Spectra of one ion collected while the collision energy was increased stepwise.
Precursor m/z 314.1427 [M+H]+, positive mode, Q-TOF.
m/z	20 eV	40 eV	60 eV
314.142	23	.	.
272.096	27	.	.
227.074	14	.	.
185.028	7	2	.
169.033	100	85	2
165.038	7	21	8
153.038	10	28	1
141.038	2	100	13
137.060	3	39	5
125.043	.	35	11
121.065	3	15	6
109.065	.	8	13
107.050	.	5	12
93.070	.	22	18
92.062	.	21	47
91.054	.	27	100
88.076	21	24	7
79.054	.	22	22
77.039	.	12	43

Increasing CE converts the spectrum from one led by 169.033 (C8H9O2S+) to one led by 91.054 (C7H7+).
{"fragments": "272.096 C12H18NO4S+, 227.074 C11H15O3S+, 169.033 C8H9O2S+, 165.038 C9H9OS+, 153.038 C8H9OS+, 141.038 C7H9OS+, 125.043 C7H9S+, 121.065 C8H9O+", "formula": "C15H23NO4S", "smiles": "CCCOc1cc(C)c(C)cc1S(=O)(=O)N1CCOCC1"}
